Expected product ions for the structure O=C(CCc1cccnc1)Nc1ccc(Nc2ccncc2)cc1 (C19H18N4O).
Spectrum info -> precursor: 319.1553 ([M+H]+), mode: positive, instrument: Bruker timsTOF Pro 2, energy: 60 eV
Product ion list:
[79.042 | 59 "C5H5N+" / 93.058 | 11 "C6H7N+" / 106.066 | 18 "C7H8N+" / 107.061 | 44 "C6H7N2+" / 132.069 | 11 "C8H8N2+" / 157.077 | 17 / 158.085 | 42 / 169.076 | 11 "C11H9N2+" / 185.095 | 100 / 198.103 | 62 "C12H12N3+" / 226.098 | 99 "C13H12N3O+"]
CCS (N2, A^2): 181.1
